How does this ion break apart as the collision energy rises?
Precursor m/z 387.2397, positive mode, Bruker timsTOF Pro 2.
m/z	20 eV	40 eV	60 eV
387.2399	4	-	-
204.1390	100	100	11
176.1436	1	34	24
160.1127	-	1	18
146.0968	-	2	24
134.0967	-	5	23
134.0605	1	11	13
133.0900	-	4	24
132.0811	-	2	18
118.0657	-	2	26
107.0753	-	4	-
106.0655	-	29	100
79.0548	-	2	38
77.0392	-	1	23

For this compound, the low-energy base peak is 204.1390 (C13H18NO+) and the high-energy base peak is 106.0655 (C7H8N+).
adduct: [M+H]+
fragments: 204.1390 C13H18NO+, 176.1436 C12H18N+, 160.1127 C11H14N+, 146.0968 C10H12N+, 134.0967 C9H12N+, 134.0605 C8H8NO+, 133.0900 C9H11N+, 132.0811 C9H10N+
formula: C21H30N4O3
smiles: COC1CC(c2nnc(C)o2)N(C(=O)c2cccc(NC(C)C(C)C)c2C)C1
